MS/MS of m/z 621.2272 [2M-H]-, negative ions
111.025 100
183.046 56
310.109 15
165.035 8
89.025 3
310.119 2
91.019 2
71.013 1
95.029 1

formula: C15H18FNO5
fragments: 165.035 C9H6FO2-, 111.025 C6H4FO-, 89.025 C3H5O3-
smiles: CC(Oc1cccc(F)c1)C(=O)N1CCOC(CC(=O)O)C1
instrument: Bruker timsTOF Pro 2
collision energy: 60 eV
ccs: 237.3
